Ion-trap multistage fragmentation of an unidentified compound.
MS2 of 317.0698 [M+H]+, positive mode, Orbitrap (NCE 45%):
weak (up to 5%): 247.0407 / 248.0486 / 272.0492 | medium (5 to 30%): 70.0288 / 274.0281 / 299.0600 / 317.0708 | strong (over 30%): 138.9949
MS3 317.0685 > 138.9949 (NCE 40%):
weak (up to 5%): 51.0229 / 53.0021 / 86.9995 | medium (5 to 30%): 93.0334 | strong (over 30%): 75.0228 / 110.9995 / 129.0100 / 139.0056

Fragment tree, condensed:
C16H14ClN2O3+ -(C9H10N2O2)-> C7H4ClO+
- Formula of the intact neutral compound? C16H13ClN2O3
- Assigned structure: O=C(Nc1ccc2c(c1)C(=O)NCCO2)c1cccc(Cl)c1
